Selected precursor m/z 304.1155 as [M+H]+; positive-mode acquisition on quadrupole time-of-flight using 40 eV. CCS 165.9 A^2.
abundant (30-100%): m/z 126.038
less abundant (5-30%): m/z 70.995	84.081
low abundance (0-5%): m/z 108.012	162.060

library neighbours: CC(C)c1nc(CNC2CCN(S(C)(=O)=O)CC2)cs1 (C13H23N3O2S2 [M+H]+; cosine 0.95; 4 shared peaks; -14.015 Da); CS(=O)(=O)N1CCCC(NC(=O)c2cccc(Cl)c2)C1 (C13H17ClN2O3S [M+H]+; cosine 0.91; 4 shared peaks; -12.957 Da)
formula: C12H21N3O2S2
fragments: 126.038 C6H8NS+, 84.081 C5H10N+
groups: secondary amine, sulfonamide, piperidine, thiazole
smiles: CCc1nc(CNC2CCN(S(C)(=O)=O)CC2)cs1
